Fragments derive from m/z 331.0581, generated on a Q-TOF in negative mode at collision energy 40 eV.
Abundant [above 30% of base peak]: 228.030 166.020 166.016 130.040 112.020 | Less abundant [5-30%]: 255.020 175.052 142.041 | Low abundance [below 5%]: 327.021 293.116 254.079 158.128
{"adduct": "[M-H]-", "neutral_mass": "332.0652", "formula": "C13H12ClF3N4O", "fragments": "142.041 C8H4N3-, 130.040 C7H4N3-, 112.020 C5H3FNO-", "groups": "amide; nitrile; pyridine; pyrrolidine; trifluoromethyl; aryl chloride", "smiles": "Cc1c(Cl)cnc(N2CC(C(N)=O)C(C(F)(F)F)C2)c1C#N", "name": "(3S,4S)-1-(5-chloro-3-cyano-4-methylpyridin-2-yl)-4-(trifluoromethyl)pyrrolidine-3-carboxamide"}
